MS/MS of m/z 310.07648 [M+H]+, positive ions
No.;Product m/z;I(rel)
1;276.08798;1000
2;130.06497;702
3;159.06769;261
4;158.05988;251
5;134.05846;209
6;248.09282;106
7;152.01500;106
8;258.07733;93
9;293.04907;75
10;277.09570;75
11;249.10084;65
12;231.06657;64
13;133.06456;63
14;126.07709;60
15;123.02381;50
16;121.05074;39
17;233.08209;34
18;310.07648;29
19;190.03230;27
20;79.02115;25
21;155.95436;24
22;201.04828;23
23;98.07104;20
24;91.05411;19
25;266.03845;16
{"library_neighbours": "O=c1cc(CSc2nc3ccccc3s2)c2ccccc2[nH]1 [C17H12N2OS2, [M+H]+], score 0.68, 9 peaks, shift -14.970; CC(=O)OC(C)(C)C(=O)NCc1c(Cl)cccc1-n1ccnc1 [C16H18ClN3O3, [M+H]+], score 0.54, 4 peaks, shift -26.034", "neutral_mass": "309.0684", "candidate_formulas": "C10H14F2N3O4P (+0.7 ppm), C7H13ClFN9S (+1.6 ppm), C15H11N5OS (+2.5 ppm); 30 CHNOPSFCl formulas within 5 ppm", "formula": "C15H11N5OS", "groups": "thioether; benzene ring; pyridine; imidazole; pyrimidine", "smiles": "Oc1cc(CSc2ncnc3nc[nH]c23)c2ccccc2n1", "instrument": "Orbitrap ID-X", "collision_energy": "NCE 45%"}
